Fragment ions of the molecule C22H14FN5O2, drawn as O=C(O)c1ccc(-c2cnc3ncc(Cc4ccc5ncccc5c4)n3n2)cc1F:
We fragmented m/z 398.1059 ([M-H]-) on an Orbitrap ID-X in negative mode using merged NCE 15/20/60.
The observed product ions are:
{100.019 | 6.1; 120.025 | 5.7; 179.061 | 3.3; 185.039 | 3.8; 206.071 | 2.9; 232.074 | 9.3; 233.082 | 76.8; 257.083 | 4.2; 284.093 | 5.8; 307.098 | 8.7; 332.094 | 2.6 "C21H10N5-"; 334.108 | 5.6; 354.114 | 100.0 "C21H13FN5-"}
